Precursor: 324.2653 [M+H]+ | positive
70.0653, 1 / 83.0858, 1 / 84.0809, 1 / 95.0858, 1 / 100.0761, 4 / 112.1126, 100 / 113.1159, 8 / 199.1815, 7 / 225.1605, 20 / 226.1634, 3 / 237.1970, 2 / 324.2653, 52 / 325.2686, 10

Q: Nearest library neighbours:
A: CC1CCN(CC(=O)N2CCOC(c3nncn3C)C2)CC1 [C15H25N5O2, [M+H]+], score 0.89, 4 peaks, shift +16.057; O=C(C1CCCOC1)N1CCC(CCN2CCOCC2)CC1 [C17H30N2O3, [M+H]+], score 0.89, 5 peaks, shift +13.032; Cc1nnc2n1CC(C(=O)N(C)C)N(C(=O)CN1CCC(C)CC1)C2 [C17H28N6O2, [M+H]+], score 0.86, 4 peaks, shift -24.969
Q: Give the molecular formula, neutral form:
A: C18H33N3O2
Q: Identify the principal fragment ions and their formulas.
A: 225.1605 C12H21N2O2+, 199.1815 C11H23N2O+, 112.1126 C7H14N+
Q: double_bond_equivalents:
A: 4
Q: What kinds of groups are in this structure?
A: tertiary amine; urea; piperidine; morpholine
Q: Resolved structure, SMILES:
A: C(CN1CCOCC1)C1CCN(C(=O)NC2CCCCC2)CC1
Q: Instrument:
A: Bruker timsTOF Pro 2
Q: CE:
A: stepped 20/40/60 eV
Q: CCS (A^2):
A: 178.4
